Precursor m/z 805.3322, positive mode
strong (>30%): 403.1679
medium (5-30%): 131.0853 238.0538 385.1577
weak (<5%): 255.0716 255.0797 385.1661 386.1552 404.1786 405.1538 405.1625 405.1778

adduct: [2M+H]+
neutral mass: 402.1613
formula: C21H26N2O4S
fragments: 255.0797 C11H15N2O3S+, 238.0538 C11H12NO3S+, 131.0853 C10H11+
name: 3-[(cyclopropylmethyl)sulfamoyl]-N-[1-hydroxy-3-(2-methylphenyl)propan-2-yl]benzamide
smiles: c1cccc(CC(CO)NC(=O)c2cccc(S(=O)(=O)NCC3CC3)c2)c1C
instrument: Bruker timsTOF Pro 2
collision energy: 40 eV
ccs: 277.1
